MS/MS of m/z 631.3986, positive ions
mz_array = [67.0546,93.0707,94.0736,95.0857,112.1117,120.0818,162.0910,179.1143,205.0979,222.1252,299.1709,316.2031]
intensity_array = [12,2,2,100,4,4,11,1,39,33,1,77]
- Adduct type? [2M+H]+
- What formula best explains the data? C18H25N3O2
- Main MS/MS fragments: 316.2031 C18H26N3O2+, 205.0979 C11H13N2O2+, 95.0857 C7H11+
- Unsaturation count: 8
- Resolved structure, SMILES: CC(=O)Nc1ccc(CCNC(=O)NC(C2CC2)C2CC2)cc1
- Annotated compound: N-[4-(2-{[(dicyclopropylmethyl)carbamoyl]amino}ethyl)phenyl]acetamide
- MS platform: Bruker timsTOF Pro 2
- Energy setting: stepped 20/40/60 eV
- CCS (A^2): 249.2
